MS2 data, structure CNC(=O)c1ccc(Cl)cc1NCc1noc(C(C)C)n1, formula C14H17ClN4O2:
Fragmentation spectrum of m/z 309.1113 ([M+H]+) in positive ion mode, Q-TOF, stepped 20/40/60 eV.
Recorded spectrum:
166.006:100[C8H5ClNO+] 197.048:33[C9H10ClN2O+] 278.070:31[C13H13ClN3O2+] 111.000:21[C6H4Cl+] 138.997:9[C7H4ClO+] 102.035:8[C7H4N+] 138.011:7[C7H5ClN+] 208.028:6[C9H7ClN3O+] 180.034:6[C8H7ClN3+] 154.007:4[C7H5ClNO+] 75.024:4[C6H3+] 182.049:3[C8H9ClN3+]
